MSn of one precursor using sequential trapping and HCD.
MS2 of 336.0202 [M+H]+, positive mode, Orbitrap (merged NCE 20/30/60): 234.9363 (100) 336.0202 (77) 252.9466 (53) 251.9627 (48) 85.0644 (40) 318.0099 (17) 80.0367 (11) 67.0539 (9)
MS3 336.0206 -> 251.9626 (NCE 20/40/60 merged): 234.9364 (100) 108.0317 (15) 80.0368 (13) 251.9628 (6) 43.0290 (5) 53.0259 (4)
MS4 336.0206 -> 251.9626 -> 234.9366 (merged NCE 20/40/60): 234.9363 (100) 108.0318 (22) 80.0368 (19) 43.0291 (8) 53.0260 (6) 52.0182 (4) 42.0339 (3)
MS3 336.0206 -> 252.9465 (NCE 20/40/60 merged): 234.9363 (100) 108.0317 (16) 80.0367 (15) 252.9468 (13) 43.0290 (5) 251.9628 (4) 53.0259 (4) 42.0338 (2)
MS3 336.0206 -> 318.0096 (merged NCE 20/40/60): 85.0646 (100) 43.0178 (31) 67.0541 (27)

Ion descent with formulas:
C10H15IN3O2+ -(C5H8O)-> C5H7IN3O+ -(H3N)-> C5H4IN2O+
C10H15IN3O2+ -(H2O)-> C10H13IN3O+
{"formula": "C10H14IN3O2", "smiles": "N(CC1CCCO1)C(=O)c1nn(C)cc1I"}
